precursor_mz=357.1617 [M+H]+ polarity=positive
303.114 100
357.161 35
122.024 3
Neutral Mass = 356.1536
Formula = C20H21FN2O3
Precursor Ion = C20H22FN2O3+
Smiles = O=C(c1ccnc(OC2CCC2)c1)N1CCC(Oc2cccc(F)c2)C1
Instrument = Bruker timsTOF Pro 2
Collision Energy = 20 eV
Ccs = 185.2
